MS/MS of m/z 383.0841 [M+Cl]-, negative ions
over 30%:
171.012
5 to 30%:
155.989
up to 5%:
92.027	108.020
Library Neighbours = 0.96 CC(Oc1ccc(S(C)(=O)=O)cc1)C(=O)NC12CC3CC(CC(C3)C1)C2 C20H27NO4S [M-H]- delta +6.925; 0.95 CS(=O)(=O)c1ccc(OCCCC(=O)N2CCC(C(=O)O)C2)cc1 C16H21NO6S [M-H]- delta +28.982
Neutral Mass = 348.1144
Formula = C17H20N2O4S
Precursor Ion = C17H20ClN2O4S-
Fragments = 171.012 C7H7O3S-
Smiles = CS(=O)(=O)c1ccc(OCCNC(=O)C2(C#N)CC3(CC3)C2)cc1
Instrument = Bruker timsTOF Pro 2
Collision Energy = 40 eV
Ccs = 192.1
